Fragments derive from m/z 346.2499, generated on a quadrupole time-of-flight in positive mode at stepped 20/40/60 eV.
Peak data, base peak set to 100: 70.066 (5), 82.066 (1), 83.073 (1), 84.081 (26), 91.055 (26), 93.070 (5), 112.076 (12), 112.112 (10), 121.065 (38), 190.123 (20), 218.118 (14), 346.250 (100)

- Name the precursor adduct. [M+H]+
- Which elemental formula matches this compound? C20H31N3O2
- Present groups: amide; secondary amine; tertiary amine; benzene ring; piperidine; pyrrolidine
- Please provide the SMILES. CN1CCCC(CNCc2ccccc2OCC(=O)N2CCCC2)C1
- Chemical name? 2-[2-({[(1-methylpiperidin-3-yl)methyl]amino}methyl)phenoxy]-1-(pyrrolidin-1-yl)ethan-1-one
